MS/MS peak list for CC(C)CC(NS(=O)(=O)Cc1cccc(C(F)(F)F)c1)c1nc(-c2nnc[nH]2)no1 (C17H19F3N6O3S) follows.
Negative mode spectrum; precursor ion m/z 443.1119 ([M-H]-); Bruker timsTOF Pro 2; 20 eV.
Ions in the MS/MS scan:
minor: [93.0199]
intermediate: [306.0775]
dominant: [221.1153 [C9H13N6O-]]
CCS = 211.8
